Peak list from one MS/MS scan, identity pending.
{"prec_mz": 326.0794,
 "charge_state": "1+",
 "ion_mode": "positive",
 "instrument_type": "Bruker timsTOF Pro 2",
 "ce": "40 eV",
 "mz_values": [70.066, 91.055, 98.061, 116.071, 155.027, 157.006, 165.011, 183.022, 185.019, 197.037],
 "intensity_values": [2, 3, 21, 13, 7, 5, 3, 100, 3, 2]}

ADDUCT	[M+H]+
NEUTRAL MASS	325.0717
PRECURSOR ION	C15H17ClNO5+
FRAGMENTS	183.022 C9H8ClO2+; 157.006 C7H6ClO2+; 155.027 C8H8ClO+; 116.071 C5H10NO2+; 98.061 C5H8NO+
DIAGNOSTIC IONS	91.055 = benzyl/tropylium
FORMULA	C15H16ClNO5
RDBE	8
GROUPS	carboxylic acid, amide, benzene ring, pyrrolidine, aryl chloride
SMILES	O=C(O)C1CCN(C(=O)Cc2cc(Cl)c3c(c2)OCCO3)C1
